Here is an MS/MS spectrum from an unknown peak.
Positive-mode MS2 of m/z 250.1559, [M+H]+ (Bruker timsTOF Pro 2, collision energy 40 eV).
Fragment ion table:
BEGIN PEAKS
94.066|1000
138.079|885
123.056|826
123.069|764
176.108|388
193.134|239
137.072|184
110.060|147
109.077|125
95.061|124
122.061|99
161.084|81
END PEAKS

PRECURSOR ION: C13H20N3O2+
FRAGMENTS: 138.079 C7H10N2O+; 123.056 C6H7N2O+; 94.066 C6H8N+
FORMULA: C13H19N3O2
GROUPS: lactam, secondary amine, pyridine
SMILES: Cn1ccc(CNC2C(=O)NCC2(C)C)cc1=O
